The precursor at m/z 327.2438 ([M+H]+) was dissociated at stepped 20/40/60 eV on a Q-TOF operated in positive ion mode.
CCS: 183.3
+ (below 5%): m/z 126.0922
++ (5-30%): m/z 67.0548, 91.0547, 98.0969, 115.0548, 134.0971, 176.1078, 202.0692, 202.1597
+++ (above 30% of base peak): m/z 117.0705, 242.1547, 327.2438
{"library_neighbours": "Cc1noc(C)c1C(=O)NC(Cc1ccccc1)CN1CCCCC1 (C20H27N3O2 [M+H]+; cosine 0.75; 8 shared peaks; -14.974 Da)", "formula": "C21H30N2O", "fragments": "242.1547 C16H20NO+; 176.1078 C11H14NO+; 134.0971 C9H12N+; 117.0705 C9H9+; 91.0547 C7H7+", "smiles": "O=C(CC1C=CCC1)NC(Cc1ccccc1)CN1CCCCC1"}
